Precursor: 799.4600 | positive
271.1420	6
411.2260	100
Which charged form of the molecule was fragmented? [2M+Na]+. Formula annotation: C22H32N2O4. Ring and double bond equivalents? 8. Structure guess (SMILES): CCOc1ccc(C(=O)N2CCC(NC(=O)CC3(O)CCCCC3)CC2)cc1. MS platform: Bruker timsTOF Pro 2. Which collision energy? 60 eV. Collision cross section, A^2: 286.6.
